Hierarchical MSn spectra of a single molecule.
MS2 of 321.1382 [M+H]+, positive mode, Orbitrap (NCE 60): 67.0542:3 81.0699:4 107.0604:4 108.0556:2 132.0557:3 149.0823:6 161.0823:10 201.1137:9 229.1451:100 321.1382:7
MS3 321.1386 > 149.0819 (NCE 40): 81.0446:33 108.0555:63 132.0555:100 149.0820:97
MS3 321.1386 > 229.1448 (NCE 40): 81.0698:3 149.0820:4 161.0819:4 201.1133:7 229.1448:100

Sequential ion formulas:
C15H21N4O2S+ -(C8H12O2S)-> C7H9N4+
C15H21N4O2S+ -(C2H4O2S)-> C13H17N4+
{"formula": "C15H20N4O2S", "smiles": "Cc1nc(N2CCCC3(CCS(=O)(=O)C3)C2)c2cc[nH]c2n1"}
